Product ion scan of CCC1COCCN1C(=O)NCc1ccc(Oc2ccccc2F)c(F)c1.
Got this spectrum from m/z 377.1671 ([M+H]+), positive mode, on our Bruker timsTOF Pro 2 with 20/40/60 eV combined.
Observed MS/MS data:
{"mz_array": [219.062, 116.107, 142.087, 377.168, 191.067, 170.053, 171.061, 151.046, 95.030, 125.040, 88.040, 70.029, 171.113, 199.056, 165.051, 189.052, 190.059, 145.045],
 "intensity_array": [100, 51, 35, 26, 22, 16, 13, 6, 6, 4, 4, 4, 3, 3, 2, 2, 2, 2],
 "assignment": ["C13H9F2O+", "C6H14NO+", "C7H12NO2+", "C20H23F2N2O3+", "C12H9F2+", "C12H7F+", "C12H8F+", "", "C6H4F+", "C7H6FO+", "C3H6NO2+", "C3H4NO+", "C8H15N2O2+", "C13H8FO+", "", "C12H7F2+", "C12H8F2+", ""]}
